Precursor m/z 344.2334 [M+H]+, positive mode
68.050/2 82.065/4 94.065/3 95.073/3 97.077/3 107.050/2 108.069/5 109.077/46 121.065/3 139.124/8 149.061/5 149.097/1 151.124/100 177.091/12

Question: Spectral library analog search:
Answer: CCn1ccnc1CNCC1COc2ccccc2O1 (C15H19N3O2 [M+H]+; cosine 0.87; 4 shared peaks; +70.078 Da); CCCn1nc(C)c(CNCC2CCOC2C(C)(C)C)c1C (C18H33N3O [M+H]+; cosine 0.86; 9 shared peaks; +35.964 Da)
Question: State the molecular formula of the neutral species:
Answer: C20H29N3O2
Question: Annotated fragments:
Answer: 177.091 C11H13O2+; 151.124 C9H15N2+; 149.061 C9H9O2+; 139.124 C8H15N2+; 121.065 C8H9O+; 109.077 C6H9N2+; 108.069 C6H8N2+; 97.077 C5H9N2+
Question: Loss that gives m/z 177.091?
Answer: C9H17N3
Question: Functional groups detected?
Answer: secondary amine; benzene ring; pyrazole
Question: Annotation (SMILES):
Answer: CCCn1nc(C)c(CNC2CCOc3ccc(OCC)cc32)c1C
Question: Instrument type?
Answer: Bruker timsTOF Pro 2
Question: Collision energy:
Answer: 40 eV
Question: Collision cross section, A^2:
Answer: 177.2
